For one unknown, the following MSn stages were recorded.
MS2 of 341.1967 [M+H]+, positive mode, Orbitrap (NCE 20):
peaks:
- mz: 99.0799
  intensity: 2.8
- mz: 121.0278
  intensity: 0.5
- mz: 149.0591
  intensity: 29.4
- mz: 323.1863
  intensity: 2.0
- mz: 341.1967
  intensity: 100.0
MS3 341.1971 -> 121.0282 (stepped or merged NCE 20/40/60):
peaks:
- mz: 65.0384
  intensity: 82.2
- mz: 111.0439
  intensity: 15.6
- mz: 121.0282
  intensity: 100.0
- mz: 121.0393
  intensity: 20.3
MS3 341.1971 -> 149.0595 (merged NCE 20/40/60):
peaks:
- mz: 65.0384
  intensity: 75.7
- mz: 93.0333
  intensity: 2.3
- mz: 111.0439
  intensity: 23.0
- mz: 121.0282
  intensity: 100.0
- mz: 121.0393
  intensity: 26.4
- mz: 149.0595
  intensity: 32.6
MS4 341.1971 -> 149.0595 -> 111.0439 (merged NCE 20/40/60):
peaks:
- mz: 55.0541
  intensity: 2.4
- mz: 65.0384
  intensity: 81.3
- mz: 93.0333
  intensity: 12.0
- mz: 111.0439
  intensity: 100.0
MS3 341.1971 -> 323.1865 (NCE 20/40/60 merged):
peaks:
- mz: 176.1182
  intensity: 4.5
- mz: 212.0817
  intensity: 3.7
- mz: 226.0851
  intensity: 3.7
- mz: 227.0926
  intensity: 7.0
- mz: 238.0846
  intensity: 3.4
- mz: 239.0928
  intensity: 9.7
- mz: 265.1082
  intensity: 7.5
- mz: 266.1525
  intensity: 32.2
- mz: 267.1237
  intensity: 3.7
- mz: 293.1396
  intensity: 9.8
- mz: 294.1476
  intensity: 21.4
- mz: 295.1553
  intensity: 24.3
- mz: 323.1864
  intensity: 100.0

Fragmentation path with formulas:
C19H25N4O2+ -(C12H20N4)-> C7H5O2+
C19H25N4O2+ -(C10H16N4)-> C9H9O2+ -(C3H2)-> C6H7O2+
C19H25N4O2+ -(H2O)-> C19H23N4O+
Based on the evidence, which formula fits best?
C19H24N4O2
Propose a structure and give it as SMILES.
CCOc1ccc(C(=O)NCc2ccnc(N3CCCCC3)n2)cc1
